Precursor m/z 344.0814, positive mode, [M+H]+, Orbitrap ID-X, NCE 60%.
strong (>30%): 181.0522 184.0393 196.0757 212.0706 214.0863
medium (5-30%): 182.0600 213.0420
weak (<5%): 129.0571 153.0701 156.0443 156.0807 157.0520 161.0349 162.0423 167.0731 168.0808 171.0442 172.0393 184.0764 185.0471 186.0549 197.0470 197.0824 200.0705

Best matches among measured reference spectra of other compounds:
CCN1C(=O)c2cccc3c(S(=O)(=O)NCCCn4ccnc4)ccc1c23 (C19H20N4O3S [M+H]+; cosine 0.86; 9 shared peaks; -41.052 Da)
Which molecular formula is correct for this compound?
C15H13N5O3S
Fragment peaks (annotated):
196.0757 C13H10NO+, 182.0600 C12H8NO+, 181.0522 C12H7NO+
Compound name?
1-ethyl-2-oxo-N-(1H-1,2,4-triazol-3-yl)-1,2-dihydrobenzo[cd]indole-6-sulfonamide
Connectivity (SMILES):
CCN1C(=O)c2cccc3c(S(=O)(=O)Nc4ncn[nH]4)ccc1c23
